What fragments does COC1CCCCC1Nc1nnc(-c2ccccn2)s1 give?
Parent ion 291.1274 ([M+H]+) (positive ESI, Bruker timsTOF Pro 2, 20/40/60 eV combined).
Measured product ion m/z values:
77.040	2
78.035	5
79.055	8
81.071	14
104.038	4
105.046	13
120.057	2
137.018	2
162.013	3
179.039	44
191.040	9
217.055	4
259.102	85
291.128	100
